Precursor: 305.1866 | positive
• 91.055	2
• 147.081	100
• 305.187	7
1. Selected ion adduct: [M+H]+
2. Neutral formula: C17H24N2O3
3. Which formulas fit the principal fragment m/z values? 147.081 C10H11O+
4. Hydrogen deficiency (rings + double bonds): 7
5. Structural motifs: amide; alcohol; methoxy; tertiary amine; benzene ring; piperidine
6. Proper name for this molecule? 2-{3-hydroxy-1-[3-(2-methoxyphenyl)prop-2-en-1-yl]piperidin-3-yl}acetamide
7. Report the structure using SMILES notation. COc1ccccc1C=CCN1CCCC(O)(CC(N)=O)C1
8. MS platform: Bruker timsTOF Pro 2
9. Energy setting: 20 eV
10. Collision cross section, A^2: 177.5
